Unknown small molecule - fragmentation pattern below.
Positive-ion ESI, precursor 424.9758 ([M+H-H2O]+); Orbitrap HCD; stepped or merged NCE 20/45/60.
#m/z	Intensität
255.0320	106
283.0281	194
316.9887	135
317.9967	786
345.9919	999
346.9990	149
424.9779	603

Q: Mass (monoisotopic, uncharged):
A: 441.9793
Q: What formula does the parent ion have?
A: C17H11Cl2N2O5S+
Q: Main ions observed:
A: 346.9990 C16H9Cl2N2O3+; 345.9919 C16H9ClNO4S+; 283.0281 C15H8ClN2O2+
Q: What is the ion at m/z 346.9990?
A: C16H9Cl2N2O3+
Q: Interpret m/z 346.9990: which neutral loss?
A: CH2O2S
Q: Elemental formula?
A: C17H12Cl2N2O6S
Q: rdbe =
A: 12
Q: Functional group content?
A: ketone; urea; benzene ring; furan; aryl chloride
Q: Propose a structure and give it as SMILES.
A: CS(=O)(=O)Oc1ccc2c(NC(N)=O)c(C(=O)c3ccc(Cl)cc3Cl)oc2c1
Q: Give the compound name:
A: Lirimilast
